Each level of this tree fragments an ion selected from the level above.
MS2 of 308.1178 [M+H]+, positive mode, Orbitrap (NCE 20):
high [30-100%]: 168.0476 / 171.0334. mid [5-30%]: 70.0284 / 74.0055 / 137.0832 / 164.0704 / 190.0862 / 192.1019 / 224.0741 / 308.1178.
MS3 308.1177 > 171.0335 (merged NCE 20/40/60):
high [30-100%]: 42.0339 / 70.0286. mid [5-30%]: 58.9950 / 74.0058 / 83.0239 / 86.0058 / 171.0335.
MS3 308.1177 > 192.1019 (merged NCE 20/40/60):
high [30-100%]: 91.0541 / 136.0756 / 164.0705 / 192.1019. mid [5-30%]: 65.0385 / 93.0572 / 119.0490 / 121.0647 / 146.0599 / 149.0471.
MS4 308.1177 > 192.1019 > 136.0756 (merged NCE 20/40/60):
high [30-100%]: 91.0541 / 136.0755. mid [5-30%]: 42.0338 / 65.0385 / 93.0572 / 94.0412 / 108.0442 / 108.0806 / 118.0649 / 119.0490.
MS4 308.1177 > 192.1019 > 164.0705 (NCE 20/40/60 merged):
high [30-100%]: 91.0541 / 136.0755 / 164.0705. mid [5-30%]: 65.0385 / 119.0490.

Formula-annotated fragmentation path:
C13H18N5O2S+ -(C8H11NO)-> C5H7N4OS+
C13H18N5O2S+ -(C2H4N4S)-> C11H14NO2+ -(C3H4O)-> C8H10NO+
C13H18N5O2S+ -(C2H4N4S)-> C11H14NO2+ -(C2H4)-> C9H10NO2+
What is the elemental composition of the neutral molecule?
C13H17N5O2S
Candidate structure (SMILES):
CCOc1ccc(NC(=O)C(C)Sc2nnnn2C)cc1
